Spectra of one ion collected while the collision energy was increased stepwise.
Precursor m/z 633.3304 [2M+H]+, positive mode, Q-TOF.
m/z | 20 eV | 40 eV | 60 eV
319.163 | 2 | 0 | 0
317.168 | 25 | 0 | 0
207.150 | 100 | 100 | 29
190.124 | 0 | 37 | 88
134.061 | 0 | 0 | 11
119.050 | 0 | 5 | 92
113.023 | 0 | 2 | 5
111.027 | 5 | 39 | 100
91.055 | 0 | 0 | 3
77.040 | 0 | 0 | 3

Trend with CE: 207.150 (C12H19N2O+) dominant early, 111.027 (C6H7S+) dominant late.
Which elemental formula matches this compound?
C18H24N2OS
Putative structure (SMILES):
CCC(C)NC(=O)c1cccc(CNC(C)c2cccs2)c1
Record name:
N-(butan-2-yl)-3-({[1-(thiophen-2-yl)ethyl]amino}methyl)benzamide
